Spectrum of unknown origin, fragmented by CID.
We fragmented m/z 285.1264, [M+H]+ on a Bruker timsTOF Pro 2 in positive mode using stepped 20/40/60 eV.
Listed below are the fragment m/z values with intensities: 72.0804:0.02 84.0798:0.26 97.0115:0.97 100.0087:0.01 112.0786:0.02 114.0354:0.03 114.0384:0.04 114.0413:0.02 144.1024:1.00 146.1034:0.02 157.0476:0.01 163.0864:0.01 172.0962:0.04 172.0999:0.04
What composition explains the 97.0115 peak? C5H5S+. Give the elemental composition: C13H20N2O3S. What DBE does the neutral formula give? 5. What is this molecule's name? (2S)-2-(2-methoxyacetamido)-3-methyl-N-[(thiophen-3-yl)methyl]butanamide. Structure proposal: c1(CNC(=O)C(NC(=O)COC)C(C)C)ccsc1.
